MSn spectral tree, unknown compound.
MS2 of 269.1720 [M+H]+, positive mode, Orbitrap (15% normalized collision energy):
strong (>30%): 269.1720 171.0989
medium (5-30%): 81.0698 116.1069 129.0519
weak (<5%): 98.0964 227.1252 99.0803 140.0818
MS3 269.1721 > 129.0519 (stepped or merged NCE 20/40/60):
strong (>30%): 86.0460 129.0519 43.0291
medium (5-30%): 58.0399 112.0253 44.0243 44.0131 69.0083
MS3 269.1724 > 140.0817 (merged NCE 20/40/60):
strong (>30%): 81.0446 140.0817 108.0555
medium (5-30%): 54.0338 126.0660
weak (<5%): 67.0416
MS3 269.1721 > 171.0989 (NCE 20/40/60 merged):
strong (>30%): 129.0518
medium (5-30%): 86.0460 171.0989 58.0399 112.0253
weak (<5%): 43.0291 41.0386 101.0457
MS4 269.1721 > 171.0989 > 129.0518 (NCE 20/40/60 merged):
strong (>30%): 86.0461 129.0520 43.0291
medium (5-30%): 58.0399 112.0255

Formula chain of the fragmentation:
C11H21N6O2+ -(C9H16O)-> C2H5N6O+
C11H21N6O2+ -(C6H10O)-> C5H11N6O+ -(C3H6)-> C2H5N6O+
1. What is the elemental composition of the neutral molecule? C11H20N6O2
2. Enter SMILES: CCC1OCCC1NC(=O)Nc1nnn(C(C)C)n1
